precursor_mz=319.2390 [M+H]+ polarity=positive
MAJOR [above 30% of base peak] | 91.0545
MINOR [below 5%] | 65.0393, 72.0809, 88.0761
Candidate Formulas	C12H30N8S (+1.0 ppm), C19H30N2O2 (+3.1 ppm), C12H27FN8O (+8.0 ppm), C14H28F2N6 (-8.3 ppm); 10 CHNOPSFCl formulas within 10 ppm
Formula	C19H30N2O2
Fragments	91.0545 C7H7+
Diagnostic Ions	91.0545 = benzyl/tropylium
Groups	amide; tertiary amine; benzene ring; morpholine
Smiles	CCCC(C(=O)NCC(C)(C)N1CCOCC1)c1ccccc1
Name	N-[2-methyl-2-(morpholin-4-yl)propyl]-2-phenylpentanamide
Instrument	Bruker timsTOF Pro 2
Collision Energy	60 eV
Ccs	180.1
